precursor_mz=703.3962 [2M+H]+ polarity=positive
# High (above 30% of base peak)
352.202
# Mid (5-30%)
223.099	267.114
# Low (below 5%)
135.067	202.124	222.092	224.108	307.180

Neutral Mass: 351.1947
Formula: C21H25N3O2
Smiles: N1(Cc2ccc(C(=O)NC(C(N)=O)c3ccccc3)cc2)CCCCC1
Instrument: Bruker timsTOF Pro 2
Collision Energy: 20/40/60 eV combined
Ccs: 269.3
